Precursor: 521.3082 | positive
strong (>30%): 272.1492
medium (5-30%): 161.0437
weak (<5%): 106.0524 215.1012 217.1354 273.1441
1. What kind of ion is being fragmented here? [2M+Na]+
2. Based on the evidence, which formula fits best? C12H19N5O
3. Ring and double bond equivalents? 6
4. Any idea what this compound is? N-(1-ethyl-1H-1,2,3-triazol-4-yl)-2-azaspiro[3.4]octane-2-carboxamide
5. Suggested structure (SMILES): C1CCCC12CN(C(=O)Nc1cn(CC)nn1)C2
6. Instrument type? Bruker timsTOF Pro 2
7. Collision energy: 40 eV
8. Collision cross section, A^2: 246.4
